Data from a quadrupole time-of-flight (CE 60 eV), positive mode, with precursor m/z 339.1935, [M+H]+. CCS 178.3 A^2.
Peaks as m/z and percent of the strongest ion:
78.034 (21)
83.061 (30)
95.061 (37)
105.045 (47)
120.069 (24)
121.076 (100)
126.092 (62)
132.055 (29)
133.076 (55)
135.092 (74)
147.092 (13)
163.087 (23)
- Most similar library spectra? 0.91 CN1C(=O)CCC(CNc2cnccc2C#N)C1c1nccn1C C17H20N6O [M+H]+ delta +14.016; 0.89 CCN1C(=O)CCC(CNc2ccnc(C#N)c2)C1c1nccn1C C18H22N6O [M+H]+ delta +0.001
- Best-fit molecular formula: C18H22N6O
- Major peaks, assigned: 135.092 C8H11N2+; 133.076 C8H9N2+; 126.092 C7H12NO+; 121.076 C7H9N2+; 105.045 C6H5N2+
- Identify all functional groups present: lactam; nitrile; pyridine; imidazole
- Report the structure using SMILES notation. CCN1C(=O)CCC(CNc2cccnc2C#N)C1c1nccn1C
